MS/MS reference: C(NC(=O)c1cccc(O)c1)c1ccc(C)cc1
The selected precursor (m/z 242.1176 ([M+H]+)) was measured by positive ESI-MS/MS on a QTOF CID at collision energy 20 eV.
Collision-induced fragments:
MZ 105.0703 INT 100 (C8H9+)
MZ 121.0289 INT 16 (C7H5O2+)
MZ 242.1173 INT 3 (C15H16NO2+)
